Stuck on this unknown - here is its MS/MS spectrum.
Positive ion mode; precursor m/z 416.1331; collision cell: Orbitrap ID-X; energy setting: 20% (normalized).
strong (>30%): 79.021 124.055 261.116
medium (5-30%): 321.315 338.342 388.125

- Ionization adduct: [M+H]+
- Elemental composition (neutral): C22H22FNO4S
- What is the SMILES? Cc1ccc(S(=O)(=O)N(CC(O)COc2ccccc2)c2ccc(F)cc2)cc1
